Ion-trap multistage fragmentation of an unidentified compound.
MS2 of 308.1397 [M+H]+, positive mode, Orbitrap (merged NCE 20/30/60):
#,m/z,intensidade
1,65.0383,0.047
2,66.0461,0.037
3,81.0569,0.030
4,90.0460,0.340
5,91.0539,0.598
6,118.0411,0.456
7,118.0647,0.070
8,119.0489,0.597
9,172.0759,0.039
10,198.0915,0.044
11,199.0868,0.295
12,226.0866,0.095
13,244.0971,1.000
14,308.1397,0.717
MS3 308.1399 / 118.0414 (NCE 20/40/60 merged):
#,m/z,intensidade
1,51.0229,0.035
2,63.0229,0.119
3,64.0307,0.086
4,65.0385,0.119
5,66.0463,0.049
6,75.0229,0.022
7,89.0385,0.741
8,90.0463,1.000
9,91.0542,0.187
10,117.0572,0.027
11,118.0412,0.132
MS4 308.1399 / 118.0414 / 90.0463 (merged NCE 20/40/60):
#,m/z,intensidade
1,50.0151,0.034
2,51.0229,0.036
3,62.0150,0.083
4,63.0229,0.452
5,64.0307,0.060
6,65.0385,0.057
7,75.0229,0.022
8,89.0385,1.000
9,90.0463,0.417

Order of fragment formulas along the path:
C18H18N3O2+, minus C10H12N3O gives C8H6O+, minus CO gives C7H6+
Formula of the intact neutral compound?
C18H17N3O2
SMILES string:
N1(C(=O)c2cccc(COc3ccc(C)nc3)c2)CC(C#N)C1
